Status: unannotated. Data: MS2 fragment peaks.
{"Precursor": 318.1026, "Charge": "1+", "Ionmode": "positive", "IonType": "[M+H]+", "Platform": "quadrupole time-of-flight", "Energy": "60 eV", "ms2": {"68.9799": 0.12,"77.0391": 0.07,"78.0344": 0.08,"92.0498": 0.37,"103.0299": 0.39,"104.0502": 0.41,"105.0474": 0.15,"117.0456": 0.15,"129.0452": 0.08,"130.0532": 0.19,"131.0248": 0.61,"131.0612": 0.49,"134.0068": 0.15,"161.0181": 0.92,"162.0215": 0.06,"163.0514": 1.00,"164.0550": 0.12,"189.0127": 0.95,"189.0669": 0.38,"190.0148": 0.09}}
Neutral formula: C14H15N5O2S
Propose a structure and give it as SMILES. CCn1cnnc1SCc1cn2cccc(C(=O)OC)c2n1
Substance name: methyl 2-{[(4-ethyl-4H-1,2,4-triazol-3-yl)sulfanyl]methyl}imidazo[1,2-a]pyridine-8-carboxylate
